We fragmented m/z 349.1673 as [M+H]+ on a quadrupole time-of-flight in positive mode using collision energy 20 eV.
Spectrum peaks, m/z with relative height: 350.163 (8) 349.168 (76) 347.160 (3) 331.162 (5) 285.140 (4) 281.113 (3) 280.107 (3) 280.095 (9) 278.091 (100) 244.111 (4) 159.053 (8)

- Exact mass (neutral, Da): 348.1586
- PRECURSOR_FORMULA: C20H21N4O2+
- Peak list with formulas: 278.091 C16H12N3O2+; 159.053 C9H7N2O+
- Peak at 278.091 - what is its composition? C16H12N3O2+
- What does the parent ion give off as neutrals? C4H9N (pyrrolidine) to 278.091
- Write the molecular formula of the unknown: C20H20N4O2
- RDB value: 13
- What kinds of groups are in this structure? amide; tertiary amine; benzene ring; pyrrolidine
- Output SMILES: O=C(Nc1ccccc1CN1CCCC1)c1n[nH]c2ccccc2c1=O
